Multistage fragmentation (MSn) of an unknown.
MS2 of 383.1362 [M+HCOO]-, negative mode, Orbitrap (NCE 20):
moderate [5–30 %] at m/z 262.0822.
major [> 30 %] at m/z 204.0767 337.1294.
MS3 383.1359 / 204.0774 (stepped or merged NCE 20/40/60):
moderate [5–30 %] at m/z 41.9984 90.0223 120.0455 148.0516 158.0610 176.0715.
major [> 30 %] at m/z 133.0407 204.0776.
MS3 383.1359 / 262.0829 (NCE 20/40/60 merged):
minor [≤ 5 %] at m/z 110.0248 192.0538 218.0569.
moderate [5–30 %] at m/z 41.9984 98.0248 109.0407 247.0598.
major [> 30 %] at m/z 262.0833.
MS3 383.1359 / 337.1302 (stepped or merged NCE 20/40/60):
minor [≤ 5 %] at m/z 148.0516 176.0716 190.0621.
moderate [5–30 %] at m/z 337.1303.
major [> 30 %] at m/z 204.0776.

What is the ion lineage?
C19H19N4O5-, minus C9H9NO3 gives C10H10N3O2-
C19H19N4O5-, minus CH2O2 gives C18H17N4O3-
Write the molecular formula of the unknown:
C18H18N4O3
Propose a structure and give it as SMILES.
CCc1nnc(-c2ccc(=O)n(CC(=O)Nc3ccc(C)cc3)c2)o1
Annotated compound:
2-[5-(5-ETHYL-1,3,4-OXADIAZOL-2-YL)-2-OXO-1,2-DIHYDROPYRIDIN-1-YL]-N-(4-METHYLPHENYL)ACETAMIDE
